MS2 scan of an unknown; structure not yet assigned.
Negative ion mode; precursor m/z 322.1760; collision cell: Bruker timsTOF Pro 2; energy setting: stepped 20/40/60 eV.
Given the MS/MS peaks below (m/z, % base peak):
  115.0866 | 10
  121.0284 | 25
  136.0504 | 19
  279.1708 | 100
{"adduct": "[M-H]-", "formula": "C16H25N3O4", "smiles": "COc1ccc(CCNC(=O)C(NC(N)=O)C(C)C)cc1OC"}
